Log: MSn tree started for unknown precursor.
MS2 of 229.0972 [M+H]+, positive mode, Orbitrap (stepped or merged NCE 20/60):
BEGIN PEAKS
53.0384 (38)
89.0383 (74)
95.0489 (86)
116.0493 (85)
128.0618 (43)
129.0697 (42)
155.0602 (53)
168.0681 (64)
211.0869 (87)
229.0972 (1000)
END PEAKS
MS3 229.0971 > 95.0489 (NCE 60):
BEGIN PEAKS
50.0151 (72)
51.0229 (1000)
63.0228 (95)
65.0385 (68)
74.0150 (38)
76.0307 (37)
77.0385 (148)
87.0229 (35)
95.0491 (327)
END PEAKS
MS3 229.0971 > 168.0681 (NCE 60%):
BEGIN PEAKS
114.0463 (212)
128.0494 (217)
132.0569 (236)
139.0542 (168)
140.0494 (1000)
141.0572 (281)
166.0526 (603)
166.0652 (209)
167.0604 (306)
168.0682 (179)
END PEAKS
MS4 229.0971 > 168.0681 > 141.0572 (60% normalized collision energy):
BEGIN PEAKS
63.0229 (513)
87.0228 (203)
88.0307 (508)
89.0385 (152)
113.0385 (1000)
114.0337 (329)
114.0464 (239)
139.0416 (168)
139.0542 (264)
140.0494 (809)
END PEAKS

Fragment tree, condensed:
C13H13N2O2+ -(C2H5O2)-> C11H8N2+ -(CHN)-> C10H7N+
What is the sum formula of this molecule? C13H12N2O2. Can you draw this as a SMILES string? O=C(O)c1cc(C2CC2)nn1-c1ccccc1. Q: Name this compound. 3-cyclopropyl-1-phenyl-1H-pyrazole-5-carboxylic acid.
